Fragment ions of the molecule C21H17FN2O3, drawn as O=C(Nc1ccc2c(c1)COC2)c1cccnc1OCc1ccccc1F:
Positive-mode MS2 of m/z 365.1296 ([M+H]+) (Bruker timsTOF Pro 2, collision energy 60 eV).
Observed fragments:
122.0247, 3% | 109.0456, 100% <C7H6F+> | 83.0298, 7%
